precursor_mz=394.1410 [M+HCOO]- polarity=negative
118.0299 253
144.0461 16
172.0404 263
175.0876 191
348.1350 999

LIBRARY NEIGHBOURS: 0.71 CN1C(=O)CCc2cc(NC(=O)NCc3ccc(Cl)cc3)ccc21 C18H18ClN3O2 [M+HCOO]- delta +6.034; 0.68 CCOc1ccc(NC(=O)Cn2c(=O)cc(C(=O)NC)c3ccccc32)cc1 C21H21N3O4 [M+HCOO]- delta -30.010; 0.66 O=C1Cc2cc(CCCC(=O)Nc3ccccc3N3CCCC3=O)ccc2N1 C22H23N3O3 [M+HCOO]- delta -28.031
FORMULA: C20H19N3O3
PRECURSOR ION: C21H20N3O5-
FRAGMENTS: 348.1350 C20H18N3O3-, 175.0876 C10H11N2O-, 172.0404 C10H6NO2-, 118.0299 C7H4NO-
SMILES: c12cccc(C(N)=O)c1CCCN2C(=O)C(C)Oc1ccccc1C#N
INSTRUMENT: Bruker timsTOF Pro 2
COLLISION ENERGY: 20 eV
CCS: 188.7
